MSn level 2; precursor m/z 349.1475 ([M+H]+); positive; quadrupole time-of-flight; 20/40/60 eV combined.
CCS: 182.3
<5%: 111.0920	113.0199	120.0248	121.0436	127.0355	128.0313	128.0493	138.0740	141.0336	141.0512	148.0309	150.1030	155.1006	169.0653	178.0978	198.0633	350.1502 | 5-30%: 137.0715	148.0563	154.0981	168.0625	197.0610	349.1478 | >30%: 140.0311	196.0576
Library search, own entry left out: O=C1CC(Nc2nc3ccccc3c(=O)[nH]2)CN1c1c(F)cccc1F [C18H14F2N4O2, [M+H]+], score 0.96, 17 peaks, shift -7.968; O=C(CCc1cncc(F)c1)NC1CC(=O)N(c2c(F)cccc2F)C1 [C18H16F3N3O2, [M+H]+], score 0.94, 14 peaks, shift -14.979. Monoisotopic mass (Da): 348.1398. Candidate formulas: C17H18F2N4O2 (+1.3 ppm), C9H26Cl2N8S (+6.9 ppm), C14H22F2N4O2S (-8.4 ppm); 74 CHNOPSFCl formulas within 10 ppm. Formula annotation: C17H18F2N4O2. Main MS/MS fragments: 196.0576 C10H8F2NO+; 168.0625 C9H8F2N+; 148.0563 C9H7FN+; 140.0311 C7H4F2N+; 137.0715 C7H9N2O+. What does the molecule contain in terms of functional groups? amide, lactam, benzene ring, pyrazole, aryl fluoride. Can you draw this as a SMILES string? CC(C)c1[nH]ncc1C(=O)NC1CC(=O)N(c2c(F)cccc2F)C1. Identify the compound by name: N-[1-(2,6-difluorophenyl)-5-oxopyrrolidin-3-yl]-5-(propan-2-yl)-1H-pyrazole-4-carboxamide.
